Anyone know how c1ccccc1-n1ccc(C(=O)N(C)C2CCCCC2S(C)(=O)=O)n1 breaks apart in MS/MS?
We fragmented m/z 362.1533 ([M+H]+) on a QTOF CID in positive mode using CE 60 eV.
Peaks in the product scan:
#m/z (Th)	int
77.039	32
89.039	100
116.050	575
142.053	283
171.056	999
